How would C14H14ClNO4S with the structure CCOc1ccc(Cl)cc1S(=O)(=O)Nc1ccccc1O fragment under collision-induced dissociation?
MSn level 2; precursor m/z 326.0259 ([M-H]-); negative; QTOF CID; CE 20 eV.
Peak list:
111.001 / 0.032 C6H4Cl-; 126.996 / 0.165 C6H4ClO-; 155.027 / 0.262 C8H8ClO-; 218.989 / 1.000 C8H8ClO3S-; 326.025 / 0.097 C14H13ClNO4S-.
